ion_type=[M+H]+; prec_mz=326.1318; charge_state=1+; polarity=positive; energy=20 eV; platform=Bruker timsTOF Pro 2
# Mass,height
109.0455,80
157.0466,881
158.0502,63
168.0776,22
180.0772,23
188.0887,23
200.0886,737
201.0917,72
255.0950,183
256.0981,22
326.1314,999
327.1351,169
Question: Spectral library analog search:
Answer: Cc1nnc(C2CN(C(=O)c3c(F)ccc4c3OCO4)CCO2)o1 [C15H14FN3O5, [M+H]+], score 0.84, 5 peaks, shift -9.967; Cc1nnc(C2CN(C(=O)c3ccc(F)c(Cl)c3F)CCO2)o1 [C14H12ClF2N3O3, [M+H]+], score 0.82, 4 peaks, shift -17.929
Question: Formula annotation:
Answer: C15H17F2N3O3
Question: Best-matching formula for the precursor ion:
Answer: C15H18F2N3O3+
Question: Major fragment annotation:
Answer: 200.0886 C10H12F2NO+; 157.0466 C8H7F2O+
Question: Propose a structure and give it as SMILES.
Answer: Cc1cc(NC(=O)CN(C)Cc2ccccc2OC(F)F)no1
